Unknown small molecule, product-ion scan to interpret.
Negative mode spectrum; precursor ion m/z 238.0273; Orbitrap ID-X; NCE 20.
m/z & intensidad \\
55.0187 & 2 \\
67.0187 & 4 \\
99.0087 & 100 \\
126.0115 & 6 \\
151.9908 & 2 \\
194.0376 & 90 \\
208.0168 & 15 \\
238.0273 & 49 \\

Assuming [M-H]-, what neutral mass results? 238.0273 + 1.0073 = 239.0346 Da.
Q: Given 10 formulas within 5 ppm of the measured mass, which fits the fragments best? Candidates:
C10H10NO4P -0.7 ppm, 100%
C9H6FN3O4 +1.4 ppm, 100%
C11H10ClNO3 -1.4 ppm, 100%
C6H7F2N3O5 -3.3 ppm, 100%
Fragment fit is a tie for C11H10ClNO3 and C10H10NO4P. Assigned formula C11H10ClNO3 (-1.4 ppm, RDBE 7).
Fragments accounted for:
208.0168 C10H7ClNO2-, loss of formaldehyde (CH2O)
194.0376 C10H9ClNO-, loss of carbon dioxide (CO2)
126.0115 C6H5ClN-, loss of C5H4O3
99.0087 C4H3O3-, loss of C7H6ClN
67.0187 C4H3O-, loss of C7H6ClNO2
Fragments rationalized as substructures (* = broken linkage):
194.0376 *C1CC(=O)N(c2ccc(Cl)cc2)C1
126.0115 *N(*)c1ccc(Cl)cc1
99.0087 *C(=O)CC(*)C(=O)O
Spectrum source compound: O=C(O)C1CC(=O)N(c2ccc(Cl)cc2)C1, C11H10ClNO3.
